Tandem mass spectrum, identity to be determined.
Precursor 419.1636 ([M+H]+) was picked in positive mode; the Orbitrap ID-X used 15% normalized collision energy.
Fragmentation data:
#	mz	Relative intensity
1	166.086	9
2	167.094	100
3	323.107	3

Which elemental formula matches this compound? C21H26N2O5S
Annotated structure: CC(=O)N1CCc2ccc(S(=O)(=O)N3CCOCC3c3ccc(C)o3)cc2CC1
